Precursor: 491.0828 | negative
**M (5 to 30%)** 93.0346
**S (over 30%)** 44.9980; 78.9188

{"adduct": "[M+HCOO]-", "formula": "C21H23BrN2O4", "precursor_ion": "C22H24BrN2O6-", "smiles": "COc1ccc(Br)c(C(=O)NCC2CCN(C(=O)Oc3ccccc3)CC2)c1", "instrument": "Orbitrap ID-X", "collision_energy": "NCE 60"}
